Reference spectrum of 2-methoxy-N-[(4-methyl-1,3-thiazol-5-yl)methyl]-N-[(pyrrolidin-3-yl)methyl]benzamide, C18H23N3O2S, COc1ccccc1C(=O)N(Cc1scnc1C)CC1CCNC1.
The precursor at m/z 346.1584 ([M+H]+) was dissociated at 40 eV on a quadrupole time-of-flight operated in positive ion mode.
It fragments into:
77.0388 5
82.0655 4
85.0111 8
112.0220 81
135.0445 100
235.1439 4
Ion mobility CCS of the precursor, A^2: 179.5
